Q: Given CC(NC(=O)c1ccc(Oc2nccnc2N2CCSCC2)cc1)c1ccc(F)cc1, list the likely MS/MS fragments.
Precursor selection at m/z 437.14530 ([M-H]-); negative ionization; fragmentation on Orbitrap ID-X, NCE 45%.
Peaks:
abundant [> 30 %]: [136.05045 / 196.05350]
less abundant [5–30 %]: [95.02937 / 149.02725 / 164.05074 / 242.05977]
